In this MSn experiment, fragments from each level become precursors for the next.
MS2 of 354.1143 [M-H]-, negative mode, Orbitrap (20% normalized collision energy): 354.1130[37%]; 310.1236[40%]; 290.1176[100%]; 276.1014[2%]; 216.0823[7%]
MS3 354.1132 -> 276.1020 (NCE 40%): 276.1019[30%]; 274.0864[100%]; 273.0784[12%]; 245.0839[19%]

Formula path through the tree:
C20H17FNO4- -(C2H3FO2)-> C18H14NO2-
1. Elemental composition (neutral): C20H18FNO4
2. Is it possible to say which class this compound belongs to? Biphenyls and derivatives
3. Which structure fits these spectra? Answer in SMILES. COc1cccc(-c2ccc(NC(=O)C3=C(C(=O)O)CCC3)c(F)c2)c1
4. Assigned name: Vidofludimus
